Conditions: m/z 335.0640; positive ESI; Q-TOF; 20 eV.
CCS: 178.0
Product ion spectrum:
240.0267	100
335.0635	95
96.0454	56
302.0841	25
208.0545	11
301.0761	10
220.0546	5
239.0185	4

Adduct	[M+H]+
Formula	C14H14N4O2S2
Smiles	COc1ccc(Nc2nnc(SCc3ncc(C)o3)s2)cc1
